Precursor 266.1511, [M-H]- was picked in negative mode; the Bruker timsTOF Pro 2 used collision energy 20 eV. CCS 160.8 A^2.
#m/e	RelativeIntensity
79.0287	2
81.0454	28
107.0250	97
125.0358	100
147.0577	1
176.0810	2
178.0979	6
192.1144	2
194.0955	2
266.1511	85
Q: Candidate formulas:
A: C13H21N3O3 (+0.3 ppm), C7H22N7O2P (+4.2 ppm), C11H26NO4P (-5.9 ppm), C11H20F3N3O (+9.5 ppm); 11 CHNOPSFCl formulas within 10 ppm
Q: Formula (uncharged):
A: C13H21N3O3
Q: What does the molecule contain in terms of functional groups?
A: amide; methoxy; morpholine; pyrazole
Q: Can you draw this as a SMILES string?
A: COCC1CN(C(=O)Cc2ccn[nH]2)CC(C)(C)O1
